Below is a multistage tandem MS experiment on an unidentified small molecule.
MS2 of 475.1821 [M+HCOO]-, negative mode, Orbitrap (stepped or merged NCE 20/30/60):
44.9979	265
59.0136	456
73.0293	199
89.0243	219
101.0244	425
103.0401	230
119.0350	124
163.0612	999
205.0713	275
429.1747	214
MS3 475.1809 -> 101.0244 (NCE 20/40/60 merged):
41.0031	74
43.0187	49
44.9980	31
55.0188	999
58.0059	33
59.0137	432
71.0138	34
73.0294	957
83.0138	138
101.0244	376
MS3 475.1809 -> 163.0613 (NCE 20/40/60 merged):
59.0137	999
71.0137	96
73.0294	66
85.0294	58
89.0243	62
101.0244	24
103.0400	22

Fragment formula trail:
C21H31O12- -(C17H26O9)-> C4H5O3-
C21H31O12- -(C15H20O7)-> C6H11O5-
Based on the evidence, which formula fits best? C20H30O10. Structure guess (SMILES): CC1OC(OCC2OC(OCCc3ccccc3)C(O)C(O)C2O)C(O)C(O)C1O. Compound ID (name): 2-Phenylethyl D-rutinoside.
